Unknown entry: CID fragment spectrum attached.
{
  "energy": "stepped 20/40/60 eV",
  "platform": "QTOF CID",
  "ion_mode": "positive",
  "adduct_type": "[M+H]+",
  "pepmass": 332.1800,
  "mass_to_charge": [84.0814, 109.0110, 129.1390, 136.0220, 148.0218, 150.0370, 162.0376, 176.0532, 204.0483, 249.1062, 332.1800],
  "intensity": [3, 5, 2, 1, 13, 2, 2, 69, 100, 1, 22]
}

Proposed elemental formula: C18H25N3OS
Structural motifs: amide, tertiary amine, benzene ring, piperidine, thiazole
Elucidated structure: c12ccccc1nc(CCCC(=O)N1CCC(N(C)C)CC1)s2
